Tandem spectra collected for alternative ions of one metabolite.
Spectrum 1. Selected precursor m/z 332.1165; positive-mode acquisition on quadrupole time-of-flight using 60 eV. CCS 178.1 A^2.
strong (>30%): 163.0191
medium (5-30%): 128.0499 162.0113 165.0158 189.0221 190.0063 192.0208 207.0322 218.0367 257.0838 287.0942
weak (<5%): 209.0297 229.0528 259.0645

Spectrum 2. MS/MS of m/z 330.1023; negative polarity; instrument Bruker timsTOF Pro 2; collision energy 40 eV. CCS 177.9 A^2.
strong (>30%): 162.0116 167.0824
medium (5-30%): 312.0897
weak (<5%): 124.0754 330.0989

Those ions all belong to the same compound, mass 331.1092 from 332.1165 as [M+H]+; 331.1096 from 330.1023 as [M-H]-.
FORMULA	C17H18ClN3O2
FRAGMENTS	from the [M-H]- precursor, 312.0897 C17H15ClN3O-; 167.0824 C8H11N2O2-; 162.0116 C9H5ClN-
SMILES	NC(=O)C1(NC(=O)c2ccc(Cl)c3ncccc23)CCCCC1
